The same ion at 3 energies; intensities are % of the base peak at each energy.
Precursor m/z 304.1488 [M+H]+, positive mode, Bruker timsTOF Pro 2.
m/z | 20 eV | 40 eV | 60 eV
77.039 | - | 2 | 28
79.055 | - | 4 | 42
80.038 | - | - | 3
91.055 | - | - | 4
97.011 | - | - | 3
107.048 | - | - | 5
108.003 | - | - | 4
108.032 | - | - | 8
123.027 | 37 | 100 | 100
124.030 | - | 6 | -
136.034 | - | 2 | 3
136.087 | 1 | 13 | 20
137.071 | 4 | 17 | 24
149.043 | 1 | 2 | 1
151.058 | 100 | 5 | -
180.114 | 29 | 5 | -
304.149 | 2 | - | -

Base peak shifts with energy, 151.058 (C9H11S+) first, then 123.027 (C7H7S+) at the top of the ramp.
Fragments	180.114 C9H14N3O+; 151.058 C9H11S+; 137.071 C7H9N2O+; 136.087 C7H10N3+; 123.027 C7H7S+; 79.055 C6H7+; 77.039 C6H5+
Formula	C16H21N3OS
Smiles	CCCc1cc(C(=O)NCCSc2ccc(C)cc2)[nH]n1
